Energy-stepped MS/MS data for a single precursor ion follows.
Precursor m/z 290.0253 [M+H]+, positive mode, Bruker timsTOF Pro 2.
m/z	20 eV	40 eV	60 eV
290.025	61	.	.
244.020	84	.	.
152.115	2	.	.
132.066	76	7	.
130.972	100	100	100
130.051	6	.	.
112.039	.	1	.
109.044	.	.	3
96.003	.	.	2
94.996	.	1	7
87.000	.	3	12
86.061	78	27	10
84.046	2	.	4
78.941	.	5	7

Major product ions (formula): 244.020 C10H11ClNO2S+, 132.066 C5H10NO3+, 130.972 C5H4ClS+, 86.061 C4H8NO+
What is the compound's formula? C11H12ClNO4S
Structural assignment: O=C(O)C1CN(C(=O)Cc2ccc(Cl)s2)CCO1
